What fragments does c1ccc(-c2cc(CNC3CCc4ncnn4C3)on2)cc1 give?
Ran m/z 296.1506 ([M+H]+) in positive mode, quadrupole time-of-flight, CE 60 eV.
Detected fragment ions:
158.0601 [9] "C10H8NO+"
144.0442 [7] "C9H6NO+"
130.0653 [49] "C9H8N+"
122.0716 [71] "C6H8N3+"
120.0560 [16] "C6H6N3+"
107.0478 [7]
105.0336 [12]
104.0497 [100]
103.0542 [15]
96.0556 [25] "C4H6N3+"
95.0603 [14] "C5H7N2+"
82.0647 [6] "C5H8N+"
82.0401 [8] "C3H4N3+"
78.0341 [19]
77.0385 [78] "C6H5+"
68.0497 [9] "C4H6N+"
